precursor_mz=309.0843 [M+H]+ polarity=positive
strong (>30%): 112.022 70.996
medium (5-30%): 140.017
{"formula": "C13H16N4OS2", "smiles": "Cc1nc(C)c(C(=O)N2CCN(c3nccs3)CC2)s1", "instrument": "Bruker timsTOF Pro 2", "collision_energy": "60 eV"}
